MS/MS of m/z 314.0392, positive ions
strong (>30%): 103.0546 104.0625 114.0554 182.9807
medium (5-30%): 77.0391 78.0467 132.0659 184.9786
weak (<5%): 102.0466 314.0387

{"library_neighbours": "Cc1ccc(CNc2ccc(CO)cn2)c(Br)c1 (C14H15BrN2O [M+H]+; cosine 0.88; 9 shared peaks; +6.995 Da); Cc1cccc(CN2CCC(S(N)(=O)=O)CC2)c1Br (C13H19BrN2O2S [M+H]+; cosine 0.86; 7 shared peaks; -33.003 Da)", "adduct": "[M+H]+", "formula": "C13H16BrNO3", "precursor_ion": "C13H17BrNO3+", "diagnostic_ions": "77.0391 = phenyl", "smiles": "CC(C(=O)O)C(=O)N(C)C(C)c1ccccc1Br", "instrument": "Bruker timsTOF Pro 2", "collision_energy": "stepped 20/40/60 eV"}
